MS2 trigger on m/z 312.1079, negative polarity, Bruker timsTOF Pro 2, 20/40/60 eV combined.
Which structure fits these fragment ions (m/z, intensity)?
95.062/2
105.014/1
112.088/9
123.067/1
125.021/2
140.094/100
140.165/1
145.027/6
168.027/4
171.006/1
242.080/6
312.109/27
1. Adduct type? [M-H]-
2. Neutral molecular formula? C13H14F3N5O
3. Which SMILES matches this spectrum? CCCC(NC(=O)Cc1cc(F)c(F)cc1F)c1nnn[nH]1
